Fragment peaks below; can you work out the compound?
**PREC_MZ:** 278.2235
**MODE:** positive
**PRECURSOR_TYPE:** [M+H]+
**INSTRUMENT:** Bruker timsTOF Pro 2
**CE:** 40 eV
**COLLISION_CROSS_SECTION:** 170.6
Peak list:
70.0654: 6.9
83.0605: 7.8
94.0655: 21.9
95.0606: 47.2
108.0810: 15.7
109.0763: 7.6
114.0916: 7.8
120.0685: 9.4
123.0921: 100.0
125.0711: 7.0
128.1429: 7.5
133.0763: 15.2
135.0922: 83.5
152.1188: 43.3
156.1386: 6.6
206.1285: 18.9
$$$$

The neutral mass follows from [M+H]+ as 278.2235 - 1.0073 = 277.2162 Da.
The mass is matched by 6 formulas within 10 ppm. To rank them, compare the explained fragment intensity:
C16H27N3O +2.9 ppm, 98%
C9H24FN9 +8.5 ppm, 11%
C13H28FN3O2 -1.2 ppm, 5%
Going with C16H27N3O here - most fragments fit it, +2.9 ppm off, RDBE 5.
So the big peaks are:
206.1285 C11H16N3O+, loss of C5H12
152.1188 C8H14N3+, loss of C8H14O
135.0922 C8H11N2+, loss of C8H17NO
133.0763 C8H9N2+, loss of C8H19NO
123.0921 C7H11N2+, loss of C9H17NO
120.0685 C7H8N2+, loss of C9H20NO
108.0810 C7H10N+, loss of C9H18N2O
95.0606 C5H7N2+, loss of C11H21NO
94.0655 C6H8N+, loss of C10H20N2O
Best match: CCCC(CCC)C(=O)N1CCC(c2cnn(C)c2)C1 [C16H27N3O]
